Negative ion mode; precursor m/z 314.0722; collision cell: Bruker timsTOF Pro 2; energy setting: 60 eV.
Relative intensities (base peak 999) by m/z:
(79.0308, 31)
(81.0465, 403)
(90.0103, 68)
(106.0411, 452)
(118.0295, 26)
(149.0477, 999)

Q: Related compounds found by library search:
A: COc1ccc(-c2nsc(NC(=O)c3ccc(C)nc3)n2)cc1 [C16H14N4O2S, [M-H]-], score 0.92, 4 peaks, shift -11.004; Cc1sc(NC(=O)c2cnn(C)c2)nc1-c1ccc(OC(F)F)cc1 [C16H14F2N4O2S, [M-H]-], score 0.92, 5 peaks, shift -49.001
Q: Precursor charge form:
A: [M-H]-
Q: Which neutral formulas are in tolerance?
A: C14H13N5O2S (+1.5 ppm), C8H15F2N5O4S (-5.7 ppm), C16H11F2N3O2 (-7.8 ppm), C9H16F6NO2P (-8.9 ppm); 58 CHNOPSFCl formulas within 10 ppm
Q: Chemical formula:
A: C14H13N5O2S
Q: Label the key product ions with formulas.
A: 106.0411 C5H4N3-, 90.0103 C4N3-, 81.0465 C4H5N2-
Q: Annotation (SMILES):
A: COc1ccc(-c2nsc(NC(=O)c3cnn(C)c3)n2)cc1
